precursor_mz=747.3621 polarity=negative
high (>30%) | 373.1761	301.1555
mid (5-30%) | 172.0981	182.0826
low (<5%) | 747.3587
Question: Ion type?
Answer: [2M-H]-
Question: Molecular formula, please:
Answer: C20H26N2O5
Question: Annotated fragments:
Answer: 373.1761 C20H25N2O5-, 301.1555 C17H21N2O3-, 182.0826 C9H12NO3-, 172.0981 C8H14NO3-
Question: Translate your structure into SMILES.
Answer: O=C(O)CCN(C(=O)C1CC(=O)N(Cc2ccccc2)C1)C1CCOCC1
Question: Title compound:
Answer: 3-[1-(1-benzyl-5-oxopyrrolidin-3-yl)-N-(oxan-4-yl)formamido]propanoic acid
Question: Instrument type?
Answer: Bruker timsTOF Pro 2
Question: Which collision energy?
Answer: 20/40/60 eV combined
Question: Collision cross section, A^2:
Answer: 267.8
